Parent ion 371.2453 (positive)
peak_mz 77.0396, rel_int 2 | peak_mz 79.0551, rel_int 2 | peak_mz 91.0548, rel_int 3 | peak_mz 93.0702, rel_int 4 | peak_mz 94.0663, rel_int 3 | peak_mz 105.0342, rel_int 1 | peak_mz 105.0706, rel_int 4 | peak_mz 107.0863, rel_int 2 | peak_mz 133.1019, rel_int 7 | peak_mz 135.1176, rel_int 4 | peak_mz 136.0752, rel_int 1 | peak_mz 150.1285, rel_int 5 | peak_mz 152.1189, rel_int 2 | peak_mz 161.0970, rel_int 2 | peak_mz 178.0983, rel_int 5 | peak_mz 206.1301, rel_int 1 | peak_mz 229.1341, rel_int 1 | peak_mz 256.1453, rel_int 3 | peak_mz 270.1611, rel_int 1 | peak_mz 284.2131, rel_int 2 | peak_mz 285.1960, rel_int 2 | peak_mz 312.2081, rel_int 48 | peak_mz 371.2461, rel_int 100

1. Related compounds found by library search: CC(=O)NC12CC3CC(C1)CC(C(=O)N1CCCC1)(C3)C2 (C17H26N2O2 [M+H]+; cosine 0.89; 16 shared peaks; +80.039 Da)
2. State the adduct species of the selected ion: [M+H]+
3. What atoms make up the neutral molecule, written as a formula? C21H30N4O2
4. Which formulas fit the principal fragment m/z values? 312.2081 C19H26N3O+; 178.0983 C9H12N3O+; 150.1285 C10H16N+; 135.1176 C10H15+; 133.1019 C10H13+
5. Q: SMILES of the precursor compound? C1C2(NC(C)=O)CC3CC(C2)CC1(C(=O)Nc1cnc(C(C)(C)C)nc1)C3
6. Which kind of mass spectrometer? Bruker timsTOF Pro 2
7. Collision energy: stepped 20/40/60 eV
8. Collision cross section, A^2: 203.2
